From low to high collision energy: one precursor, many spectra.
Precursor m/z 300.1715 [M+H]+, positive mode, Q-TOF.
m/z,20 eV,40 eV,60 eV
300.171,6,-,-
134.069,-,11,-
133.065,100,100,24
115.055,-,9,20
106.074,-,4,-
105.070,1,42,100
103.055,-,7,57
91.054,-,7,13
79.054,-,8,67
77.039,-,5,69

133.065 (C9H9O+) rules the low-energy spectrum, and 105.070 (C8H9+) rules the high-energy one.
What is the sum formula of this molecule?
C17H21N3O2
Predicted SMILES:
CCc1ccccc1C(=O)N1CCCCCC1c1ncon1
